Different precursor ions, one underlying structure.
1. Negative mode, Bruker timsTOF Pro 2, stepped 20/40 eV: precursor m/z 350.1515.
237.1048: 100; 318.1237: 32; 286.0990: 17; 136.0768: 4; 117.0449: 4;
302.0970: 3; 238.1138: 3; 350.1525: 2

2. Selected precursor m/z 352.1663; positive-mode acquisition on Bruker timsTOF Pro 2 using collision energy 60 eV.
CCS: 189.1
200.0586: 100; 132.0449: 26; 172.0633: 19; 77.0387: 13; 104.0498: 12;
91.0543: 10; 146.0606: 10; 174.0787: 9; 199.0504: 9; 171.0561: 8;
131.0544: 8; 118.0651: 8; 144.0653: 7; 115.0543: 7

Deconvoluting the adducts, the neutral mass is 351.1588 from 350.1515 as [M-H]-; 351.1590 from 352.1663 as [M+H]+.
{"formula": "C20H21N3O3", "fragments": "from the [M+H]+ precursor, 200.0586 C11H8N2O2+; 172.0633 C10H8N2O+; 132.0449 C8H6NO+; 104.0498 C7H6N+; 77.0387 C6H5+", "smiles": "COCc1cccc(NC(=O)c2cn(C)nc2-c2ccccc2OC)c1"}
